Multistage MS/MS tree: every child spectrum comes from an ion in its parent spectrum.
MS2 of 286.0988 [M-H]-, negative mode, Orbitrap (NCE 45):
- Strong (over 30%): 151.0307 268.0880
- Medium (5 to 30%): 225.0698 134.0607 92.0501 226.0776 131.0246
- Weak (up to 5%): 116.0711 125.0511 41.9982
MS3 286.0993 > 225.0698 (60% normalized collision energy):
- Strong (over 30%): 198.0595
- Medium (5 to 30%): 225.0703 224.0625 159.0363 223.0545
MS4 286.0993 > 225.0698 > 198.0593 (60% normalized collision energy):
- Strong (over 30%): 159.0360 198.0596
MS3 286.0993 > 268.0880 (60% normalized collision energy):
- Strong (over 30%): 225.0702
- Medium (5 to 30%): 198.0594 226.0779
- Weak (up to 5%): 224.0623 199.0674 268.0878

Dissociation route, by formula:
C15H13FN3O2- -(C2H5O2)-> C13H8FN3- -(CHN)-> C12H7FN2-
C15H13FN3O2- -(H2O)-> C15H11FN3O-
Question: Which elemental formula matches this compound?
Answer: C15H14FN3O2
Question: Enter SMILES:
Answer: c1(F)ccc(NC(=O)c2ccc(NC(C)=O)cc2)c(N)c1
